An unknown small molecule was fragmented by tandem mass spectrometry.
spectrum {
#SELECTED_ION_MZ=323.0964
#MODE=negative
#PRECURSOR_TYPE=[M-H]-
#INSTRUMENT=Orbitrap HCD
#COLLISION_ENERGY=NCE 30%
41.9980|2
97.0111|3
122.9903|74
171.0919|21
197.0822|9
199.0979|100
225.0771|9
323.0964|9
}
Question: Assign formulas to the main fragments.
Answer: 225.0771 C12H9N4O-, 199.0979 C11H11N4-, 122.9903 C6H3OS-
Question: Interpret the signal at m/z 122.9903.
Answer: C6H3OS-
Question: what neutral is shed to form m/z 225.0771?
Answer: C5H6S
Question: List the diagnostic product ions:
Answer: 41.9980 = cyanate
Question: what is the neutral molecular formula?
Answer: C17H16N4OS
Question: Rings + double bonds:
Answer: 12
Question: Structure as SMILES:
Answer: CC(=NNC(=O)Cc1cccs1)c1ccc(-n2ccnc2)cc1
Question: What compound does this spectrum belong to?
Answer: N'-{1-[4-(1H-imidazol-1-yl)phenyl]ethylidene}-2-(2-thienyl)acetohydrazide
